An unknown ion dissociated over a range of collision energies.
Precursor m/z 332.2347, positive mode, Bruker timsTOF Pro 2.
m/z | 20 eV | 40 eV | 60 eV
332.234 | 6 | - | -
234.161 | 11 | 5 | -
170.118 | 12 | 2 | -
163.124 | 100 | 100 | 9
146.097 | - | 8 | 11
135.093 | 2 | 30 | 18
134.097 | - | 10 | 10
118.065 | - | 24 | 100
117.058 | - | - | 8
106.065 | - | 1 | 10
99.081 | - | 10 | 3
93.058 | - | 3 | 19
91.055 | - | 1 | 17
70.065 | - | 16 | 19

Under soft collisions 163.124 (C10H15N2+) leads; under hard collisions 118.065 (C8H8N+) leads.
ADDUCT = [M+H]+
FRAGMENTS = 234.161 C13H20N3O+, 170.118 C9H16NO2+, 163.124 C10H15N2+, 146.097 C10H12N+, 135.093 C8H11N2+, 118.065 C8H8N+, 106.065 C7H8N+, 99.081 C6H11O+
FORMULA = C19H29N3O2
SMILES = CC(NC(=O)CC(C)(C)C)C(=O)N1CCC(Nc2ccccc2)C1
